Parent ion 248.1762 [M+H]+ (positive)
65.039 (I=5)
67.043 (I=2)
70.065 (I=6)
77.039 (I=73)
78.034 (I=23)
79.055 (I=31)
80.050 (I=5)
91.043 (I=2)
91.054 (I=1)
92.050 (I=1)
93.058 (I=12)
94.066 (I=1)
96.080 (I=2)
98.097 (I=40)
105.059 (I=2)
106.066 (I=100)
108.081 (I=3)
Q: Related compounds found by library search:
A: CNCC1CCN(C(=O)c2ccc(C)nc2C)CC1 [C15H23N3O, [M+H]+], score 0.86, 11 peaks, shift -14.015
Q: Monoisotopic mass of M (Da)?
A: 247.1685
Q: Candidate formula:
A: C14H21N3O
Q: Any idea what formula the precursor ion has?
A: C14H22N3O+
Q: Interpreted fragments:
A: 106.066 C7H8N+, 98.097 C6H12N+, 93.058 C6H7N+, 80.050 C5H6N+, 79.055 C6H7+, 78.034 C5H4N+, 77.039 C6H5+, 70.065 C4H8N+
Q: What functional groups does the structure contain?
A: amide; tertiary amine; pyridine; piperidine
Q: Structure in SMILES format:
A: Cc1ncccc1CN1CCCCC1(C)C(N)=O
Q: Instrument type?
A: Bruker timsTOF Pro 2
Q: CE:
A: 60 eV
Q: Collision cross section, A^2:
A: 157.3
